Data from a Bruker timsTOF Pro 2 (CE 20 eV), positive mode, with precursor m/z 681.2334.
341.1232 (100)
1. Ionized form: [2M+H]+
2. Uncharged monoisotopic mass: 340.1147
3. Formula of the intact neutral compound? C15H15F3N4O2
